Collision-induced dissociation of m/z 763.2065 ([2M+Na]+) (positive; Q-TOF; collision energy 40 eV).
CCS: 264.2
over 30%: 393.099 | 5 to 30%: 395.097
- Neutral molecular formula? C20H19ClN2O3
